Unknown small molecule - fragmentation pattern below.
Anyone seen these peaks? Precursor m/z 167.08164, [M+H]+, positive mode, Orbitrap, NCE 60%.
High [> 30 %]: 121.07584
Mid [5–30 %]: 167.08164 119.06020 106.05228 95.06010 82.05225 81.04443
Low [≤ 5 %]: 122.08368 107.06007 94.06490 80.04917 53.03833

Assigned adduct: [M+H]+. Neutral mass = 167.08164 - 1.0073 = 166.0744 Da.
Restricting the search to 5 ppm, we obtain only C8H10N2O2 (deviation +0.8 ppm, RDBE 5).
Here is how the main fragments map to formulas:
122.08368 C7H10N2+, loss of CHO2
121.07584 C7H9N2+, loss of formic acid (or H2O + CO) (CH2O2)
119.06020 C7H7N2+, loss of CH4O2
107.06007 C6H7N2+, loss of C2H4O2
106.05228 C6H6N2+, loss of C2H5O2
95.06010 C5H7N2+, loss of C3H4O2
82.05225 C4H6N2+, loss of C4H5O2
81.04443 C4H5N2+, loss of C4H6O2
53.03833 C4H5+, loss of C4H6N2O2
Taken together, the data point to O=C(O)C1CCn2ccnc2C1 (C8H10N2O2).
